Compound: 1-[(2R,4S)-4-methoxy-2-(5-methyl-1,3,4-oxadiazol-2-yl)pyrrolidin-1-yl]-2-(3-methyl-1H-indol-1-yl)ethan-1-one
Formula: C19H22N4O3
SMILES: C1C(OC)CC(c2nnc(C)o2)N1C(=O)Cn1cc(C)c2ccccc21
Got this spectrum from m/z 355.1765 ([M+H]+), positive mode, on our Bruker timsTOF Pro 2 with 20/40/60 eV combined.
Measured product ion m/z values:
144.081|100% (C10H10N+)
196.108|12% (C9H14N3O2+)
355.177|8% (C19H23N4O3+)
143.074|6% (C10H9N+)
115.055|3% (C9H7+)
128.051|3% (C9H6N+)
271.144|2% (C16H19N2O2+)
Collision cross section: 180.5
